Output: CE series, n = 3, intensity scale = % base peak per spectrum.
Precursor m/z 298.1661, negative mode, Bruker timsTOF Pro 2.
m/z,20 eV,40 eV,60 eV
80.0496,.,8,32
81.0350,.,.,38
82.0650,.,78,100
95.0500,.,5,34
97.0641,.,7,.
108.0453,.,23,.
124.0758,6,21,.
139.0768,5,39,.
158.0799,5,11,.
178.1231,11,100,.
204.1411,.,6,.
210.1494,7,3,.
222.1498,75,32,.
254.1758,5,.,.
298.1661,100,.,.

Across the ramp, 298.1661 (C15H24NO5-) is the base peak at the low end and 82.0650 (C5H8N-) at the high end.
Question: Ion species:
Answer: [M-H]-
Question: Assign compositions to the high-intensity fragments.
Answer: 222.1498 C13H20NO2-, 178.1231 C11H16NO-, 158.0799 C7H12NO3-, 139.0768 C8H11O2-, 124.0758 C7H10NO-, 108.0453 C6H6NO-, 95.0500 C6H7O-, 82.0650 C5H8N-
Question: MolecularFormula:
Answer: C15H25NO5
Question: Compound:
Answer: 3-(methoxymethyl)-1-[3-(5-methyloxolan-2-yl)propanoyl]pyrrolidine-3-carboxylic acid
Question: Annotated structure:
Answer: COCC1(C(=O)O)CCN(C(=O)CCC2CCC(C)O2)C1
